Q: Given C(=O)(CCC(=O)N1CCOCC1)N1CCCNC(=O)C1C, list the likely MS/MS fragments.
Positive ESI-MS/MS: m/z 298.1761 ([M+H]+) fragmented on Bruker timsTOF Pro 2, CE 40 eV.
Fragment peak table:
84.0810 (12) <C5H10N+>
112.0399 (3) <C5H6NO2+>
114.0540 (5) <C5H8NO2+>
139.0875 (11) <C7H11N2O+>
140.0719 (13) <C7H10NO2+>
142.0878 (18) <C7H12NO2+>
170.0816 (47) <C8H12NO3+>
183.1131 (8) <C9H15N2O2+>
211.1093 (100) <C10H15N2O3+>
